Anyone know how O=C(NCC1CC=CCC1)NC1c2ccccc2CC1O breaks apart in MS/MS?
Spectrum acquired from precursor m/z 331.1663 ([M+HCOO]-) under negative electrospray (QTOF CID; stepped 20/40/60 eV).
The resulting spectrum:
- major, above 30% of base peak: 130.066 [C9H8N-],267.150 [C17H19N2O-]
- moderate, 5-30%: 148.077 [C9H10NO-],285.159 [C17H21N2O2-]
- minor, below 5%: 331.164
